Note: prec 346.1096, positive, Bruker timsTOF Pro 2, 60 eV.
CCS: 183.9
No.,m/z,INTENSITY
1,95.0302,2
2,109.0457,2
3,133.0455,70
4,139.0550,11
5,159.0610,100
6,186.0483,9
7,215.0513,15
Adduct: [M+H]+
Precursor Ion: C18H17FNO5+
Fragments: 215.0513 C13H8FO2+, 186.0483 C12H7FO+, 159.0610 C11H8F+
Formula: C18H16FNO5
Rdbe: 11
Smiles: O=C(O)C1COCCN1C(=O)c1ccc(Oc2cccc(F)c2)cc1
